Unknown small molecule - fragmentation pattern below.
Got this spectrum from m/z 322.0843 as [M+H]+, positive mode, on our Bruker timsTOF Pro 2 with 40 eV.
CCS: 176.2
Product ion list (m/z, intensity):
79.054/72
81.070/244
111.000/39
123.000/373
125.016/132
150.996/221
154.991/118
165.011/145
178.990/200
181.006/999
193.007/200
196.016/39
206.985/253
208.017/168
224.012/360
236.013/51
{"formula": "C16H16ClNO4", "groups": "amide, alcohol, benzene ring, aryl chloride", "smiles": "O=C(NCC1CCCC1O)c1cc(=O)c2cc(Cl)ccc2o1"}
